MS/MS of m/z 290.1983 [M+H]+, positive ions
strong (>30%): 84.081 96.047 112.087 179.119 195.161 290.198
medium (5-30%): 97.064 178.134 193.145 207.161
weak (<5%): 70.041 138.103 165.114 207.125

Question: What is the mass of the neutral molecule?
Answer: 289.1903
Question: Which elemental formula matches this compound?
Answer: C15H23N5O
Question: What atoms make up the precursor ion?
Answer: C15H24N5O+
Question: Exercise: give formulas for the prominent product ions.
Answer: 195.161 C10H19N4+, 193.145 C10H17N4+, 179.119 C10H15N2O+, 112.087 C5H10N3+, 84.081 C5H10N+
Question: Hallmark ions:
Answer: 84.081 = tetrahydropyridinium (piperidine type)
Question: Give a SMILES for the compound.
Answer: Cc1oncc1CN1CCCCC1c1n[nH]c(C(C)C)n1
Question: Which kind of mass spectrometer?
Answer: Bruker timsTOF Pro 2
Question: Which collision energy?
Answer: 20/40/60 eV combined
Question: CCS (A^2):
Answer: 171.5
